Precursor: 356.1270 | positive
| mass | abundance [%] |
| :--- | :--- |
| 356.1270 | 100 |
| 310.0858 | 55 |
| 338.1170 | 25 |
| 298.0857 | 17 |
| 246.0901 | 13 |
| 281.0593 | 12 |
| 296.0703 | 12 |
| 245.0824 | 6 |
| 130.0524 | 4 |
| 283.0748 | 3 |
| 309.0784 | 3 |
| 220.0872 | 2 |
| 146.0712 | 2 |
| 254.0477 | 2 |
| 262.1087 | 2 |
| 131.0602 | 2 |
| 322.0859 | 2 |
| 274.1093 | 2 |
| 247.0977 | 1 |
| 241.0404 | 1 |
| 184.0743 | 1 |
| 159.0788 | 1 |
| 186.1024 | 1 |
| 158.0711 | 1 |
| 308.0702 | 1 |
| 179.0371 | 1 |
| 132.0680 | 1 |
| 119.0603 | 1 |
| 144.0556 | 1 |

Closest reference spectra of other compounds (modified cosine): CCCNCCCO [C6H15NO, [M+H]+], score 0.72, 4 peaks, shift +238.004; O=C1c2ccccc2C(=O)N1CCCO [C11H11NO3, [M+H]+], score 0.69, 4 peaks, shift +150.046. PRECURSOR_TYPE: [M+H]+. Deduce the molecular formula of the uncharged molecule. C18H18ClN5O. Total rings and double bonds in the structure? 12. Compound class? Aniline and substituted anilines. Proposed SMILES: OCCCNc1cc(-c2ccnc(Nc3cccc(Cl)c3)n2)ccn1. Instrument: Orbitrap ID-X. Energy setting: merged NCE 20/45/60.
